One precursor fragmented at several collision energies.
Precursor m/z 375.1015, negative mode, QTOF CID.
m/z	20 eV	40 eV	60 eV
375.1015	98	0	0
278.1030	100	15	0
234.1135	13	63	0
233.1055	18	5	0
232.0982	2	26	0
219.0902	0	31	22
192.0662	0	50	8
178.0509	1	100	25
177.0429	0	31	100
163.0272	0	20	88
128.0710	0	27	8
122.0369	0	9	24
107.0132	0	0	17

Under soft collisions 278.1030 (C14H16NO5-) leads; under hard collisions 177.0429 (C9H7NO3-) leads.
- How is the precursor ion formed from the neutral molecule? [M-H]-
- Neutral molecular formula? C18H20N2O5S
- In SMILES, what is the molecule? COc1cc(C(=O)N2CCCC(C(=O)O)C2)ccc1OCc1cscn1
- Exam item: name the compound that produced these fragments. 1-{3-methoxy-4-[(1,3-thiazol-4-yl)methoxy]benzoyl}piperidine-3-carboxylic acid
